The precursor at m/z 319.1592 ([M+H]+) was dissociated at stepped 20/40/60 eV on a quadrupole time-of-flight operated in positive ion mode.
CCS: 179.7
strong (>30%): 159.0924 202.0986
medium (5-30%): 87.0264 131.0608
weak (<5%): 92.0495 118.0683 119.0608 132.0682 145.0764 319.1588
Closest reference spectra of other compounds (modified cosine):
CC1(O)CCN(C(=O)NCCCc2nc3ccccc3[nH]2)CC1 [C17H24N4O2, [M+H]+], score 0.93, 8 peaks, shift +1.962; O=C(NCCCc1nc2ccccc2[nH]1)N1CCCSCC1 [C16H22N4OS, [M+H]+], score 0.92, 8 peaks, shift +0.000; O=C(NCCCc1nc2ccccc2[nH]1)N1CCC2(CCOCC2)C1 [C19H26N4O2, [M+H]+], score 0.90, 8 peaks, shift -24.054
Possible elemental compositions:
C16H22N4OS (+1.5 ppm), C10H24F2N4O3S (-5.6 ppm), C12H24F2O7 (+9.2 ppm); 33 CHNOPSFCl formulas within 10 ppm
Molecular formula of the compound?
C16H22N4OS
Fragment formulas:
202.0986 C11H12N3O+, 159.0924 C10H11N2+, 132.0682 C8H8N2+, 131.0608 C8H7N2+, 87.0264 C4H7S+
Which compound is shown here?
1-[3-(1H-1,3-benzodiazol-2-yl)propyl]-3-methyl-3-(thiolan-3-yl)urea
Annotation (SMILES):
CN(C(=O)NCCCc1nc2ccccc2[nH]1)C1CCSC1
